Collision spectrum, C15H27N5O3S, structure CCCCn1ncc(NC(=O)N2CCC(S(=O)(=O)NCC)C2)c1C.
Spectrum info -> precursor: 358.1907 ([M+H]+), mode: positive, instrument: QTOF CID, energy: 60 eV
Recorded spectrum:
- 30-100%: 124.0509 [C5H6N3O+]
- 5-30%: 70.0660 [C4H8N+]; 81.0451 [C4H5N2+]; 82.0534 [C4H6N2+]; 180.1134 [C9H14N3O+]
- 0-5%: 69.0451 [C3H5N2+]; 96.0562 [C4H6N3+]; 97.0398 [C4H5N2O+]; 98.0969; 107.0240 [C5H3N2O+]
CCS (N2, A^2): 189.8
